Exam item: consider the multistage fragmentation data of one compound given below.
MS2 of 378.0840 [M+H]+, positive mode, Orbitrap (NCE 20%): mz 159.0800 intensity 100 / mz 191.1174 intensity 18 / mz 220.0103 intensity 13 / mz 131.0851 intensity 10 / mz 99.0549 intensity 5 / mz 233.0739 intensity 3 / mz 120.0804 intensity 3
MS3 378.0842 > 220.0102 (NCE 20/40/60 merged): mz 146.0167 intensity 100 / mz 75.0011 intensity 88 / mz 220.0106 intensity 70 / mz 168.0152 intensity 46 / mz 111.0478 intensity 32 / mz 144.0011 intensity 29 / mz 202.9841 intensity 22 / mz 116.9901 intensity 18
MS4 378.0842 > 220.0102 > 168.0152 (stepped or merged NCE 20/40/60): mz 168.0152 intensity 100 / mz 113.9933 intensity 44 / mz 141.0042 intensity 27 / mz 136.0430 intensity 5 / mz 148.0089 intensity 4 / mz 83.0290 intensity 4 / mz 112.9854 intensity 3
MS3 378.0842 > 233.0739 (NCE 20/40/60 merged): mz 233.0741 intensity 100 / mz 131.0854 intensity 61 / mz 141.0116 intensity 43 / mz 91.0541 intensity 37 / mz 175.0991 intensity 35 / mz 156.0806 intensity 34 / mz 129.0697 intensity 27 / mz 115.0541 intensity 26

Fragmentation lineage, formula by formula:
C18H18ClFN3OS+ -(C11H10O)-> C7H8ClFN3S+ -(ClH3N)-> C7H5FN2S+
C18H18ClFN3OS+ -(C6H5ClFN)-> C12H13N2OS+
Proposed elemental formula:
C18H17ClFN3OS
Q: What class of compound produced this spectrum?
Benzenoids > Benzene and substituted derivatives > Halobenzenes
Elucidated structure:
Cc1ccc(C2CC2C(=O)NNC(=S)Nc2ccc(F)c(Cl)c2)cc1
